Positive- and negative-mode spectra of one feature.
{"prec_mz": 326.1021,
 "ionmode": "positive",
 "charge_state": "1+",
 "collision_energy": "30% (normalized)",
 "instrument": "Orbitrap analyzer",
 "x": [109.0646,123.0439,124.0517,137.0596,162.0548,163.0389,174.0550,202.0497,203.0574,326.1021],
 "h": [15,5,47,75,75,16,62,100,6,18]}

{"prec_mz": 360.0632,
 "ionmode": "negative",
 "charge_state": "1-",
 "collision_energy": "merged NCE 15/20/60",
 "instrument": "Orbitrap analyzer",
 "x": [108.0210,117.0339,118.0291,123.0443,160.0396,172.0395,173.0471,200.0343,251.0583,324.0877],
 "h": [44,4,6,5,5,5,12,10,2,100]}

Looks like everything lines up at 325.0948 from 326.1021 as [M+H]+, 325.0938 from 360.0632 as [M+Cl]- neutral.
MolecularFormula:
C18H15NO5
Key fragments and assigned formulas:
from the [M+H]+ precursor, 202.0497 C11H8NO3+, 174.0550 C10H8NO2+, 162.0548 C9H8NO2+, 137.0596 C8H9O2+, 124.0517 C7H8O2+
In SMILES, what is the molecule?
COc1ccc(OCC(=O)Nc2cc(=O)oc3ccccc23)cc1
